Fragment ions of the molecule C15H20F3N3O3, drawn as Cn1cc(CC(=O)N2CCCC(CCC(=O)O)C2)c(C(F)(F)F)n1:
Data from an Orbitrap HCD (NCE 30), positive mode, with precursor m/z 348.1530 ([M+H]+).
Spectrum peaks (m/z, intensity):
95.0856   7
97.0649   10
140.1071   100
141.0911   5
280.1457   8
288.1344   7
308.1405   16
328.1466   47
